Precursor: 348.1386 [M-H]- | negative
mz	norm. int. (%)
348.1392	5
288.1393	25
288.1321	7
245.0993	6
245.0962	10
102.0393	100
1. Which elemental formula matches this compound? C17H23N3O3S
2. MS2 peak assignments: 102.0393 C4H8NS-
3. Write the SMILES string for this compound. O=C(COc1ccccc1)N1CCC(NC(=O)N2CCSCC2)C1
4. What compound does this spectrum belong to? N-[1-(2-phenoxyacetyl)pyrrolidin-3-yl]thiomorpholine-4-carboxamide
5. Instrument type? Bruker timsTOF Pro 2
6. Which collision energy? 20 eV
7. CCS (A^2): 183.5
